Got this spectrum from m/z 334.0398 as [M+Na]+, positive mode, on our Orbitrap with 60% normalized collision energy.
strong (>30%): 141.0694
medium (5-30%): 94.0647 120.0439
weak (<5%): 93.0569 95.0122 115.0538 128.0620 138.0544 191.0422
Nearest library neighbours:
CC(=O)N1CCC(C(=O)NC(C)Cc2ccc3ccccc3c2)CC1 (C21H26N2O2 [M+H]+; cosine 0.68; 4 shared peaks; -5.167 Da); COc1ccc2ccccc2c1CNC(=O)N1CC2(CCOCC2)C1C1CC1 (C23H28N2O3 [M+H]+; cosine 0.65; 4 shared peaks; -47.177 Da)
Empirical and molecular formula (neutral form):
C13H8F3N3O3
